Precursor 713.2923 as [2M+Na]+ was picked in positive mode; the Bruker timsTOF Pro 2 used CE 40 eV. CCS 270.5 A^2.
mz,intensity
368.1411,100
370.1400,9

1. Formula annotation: C18H23N3O2S
